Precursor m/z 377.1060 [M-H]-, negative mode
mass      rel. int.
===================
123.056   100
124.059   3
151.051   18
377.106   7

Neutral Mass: 378.1140
Candidate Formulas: C14H21Cl2FN6O (-1.4 ppm), C17H16F2N4O4 (-1.8 ppm), C15H22O11 (-7.8 ppm), C9H21ClF2N8O2S (-8.5 ppm); 141 CHNOPSFCl formulas within 10 ppm
Formula: C17H16F2N4O4
Fragments: 123.056 C6H7N2O-
Rdbe: 11
Smiles: COc1cc(-c2noc(Cn3cnc(C)c(C)c3=O)n2)ccc1OC(F)F
Instrument: Bruker timsTOF Pro 2
Collision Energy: 20/40/60 eV combined
Ccs: 191.5
